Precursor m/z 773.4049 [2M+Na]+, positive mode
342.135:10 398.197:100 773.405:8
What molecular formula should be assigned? C19H26FN5O2
How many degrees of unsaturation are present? 9
Instrument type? Bruker timsTOF Pro 2
Energy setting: 20/40/60 eV combined
CCS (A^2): 287.8
